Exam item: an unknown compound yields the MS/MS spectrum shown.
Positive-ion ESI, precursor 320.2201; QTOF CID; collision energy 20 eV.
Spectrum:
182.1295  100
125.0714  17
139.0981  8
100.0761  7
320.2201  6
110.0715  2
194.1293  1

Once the [M+H]+ adduct is accounted for, M = 320.2201 - 1.0073 = 319.2128 Da.
Formula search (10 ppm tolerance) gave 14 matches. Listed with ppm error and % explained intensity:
C12H26FN7O2 -1.2 ppm, 99%
C15H25N7O +2.4 ppm, 100%
C13H30N5O2P -2.8 ppm, 99%
C19H29NO3 -6.0 ppm, 87%
C12H29N7OS -8.2 ppm, 99%
Parsimony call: C15H25N7O (+2.4 ppm, RDBE 7) beats C12H26FN7O2, which covers the fragments equally but needs more heteroatom kinds.
Interpretation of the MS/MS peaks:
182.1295 C9H16N3O+, loss of C6H10N4
139.0981 C6H11N4+, loss of C9H15N3O
125.0714 C6H9N2O+, loss of C9H17N5
100.0761 C5H10NO+, loss of C10H16N6; methylene-morpholinium
Give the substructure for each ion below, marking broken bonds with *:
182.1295 *C1OCCN(C)C1c1cncn1C
139.0981 *CNCc1cnn(CC)n1
125.0714 *NCC1OCCN(C)C1*
100.0761 *C1OCCN(C)C1*
The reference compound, CCn1ncc(CNCC2OCCN(C)C2c2cncn2C)n1, has the formula C15H25N7O.
The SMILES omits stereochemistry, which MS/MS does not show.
